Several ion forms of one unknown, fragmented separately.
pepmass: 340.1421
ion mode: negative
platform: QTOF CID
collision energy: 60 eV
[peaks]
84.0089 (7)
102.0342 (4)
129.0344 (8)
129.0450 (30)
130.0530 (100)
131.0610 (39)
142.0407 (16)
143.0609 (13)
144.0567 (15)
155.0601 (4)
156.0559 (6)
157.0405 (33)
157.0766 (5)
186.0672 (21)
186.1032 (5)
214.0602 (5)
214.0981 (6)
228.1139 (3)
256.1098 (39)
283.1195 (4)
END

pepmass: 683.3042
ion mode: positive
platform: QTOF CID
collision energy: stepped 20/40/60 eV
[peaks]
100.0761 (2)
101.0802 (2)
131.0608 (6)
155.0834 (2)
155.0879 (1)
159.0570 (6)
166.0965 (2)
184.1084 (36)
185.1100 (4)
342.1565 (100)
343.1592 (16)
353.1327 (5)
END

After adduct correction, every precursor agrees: 341.1494 from 340.1421 as [M-H]-, 341.1485 from 683.3042 as [2M+H]+.
Molecular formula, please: C17H19N5O3. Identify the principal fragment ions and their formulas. from the [M-H]- precursor, 256.1098 C14H14N3O2-, 186.0672 C10H8N3O-, 157.0405 C9H5N2O-, 131.0610 C8H7N2-, 129.0450 C8H5N2-. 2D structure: Cc1nnc(C2CN(C(=O)Cc3ccc4cn[nH]c4c3)CC(C)O2)o1.
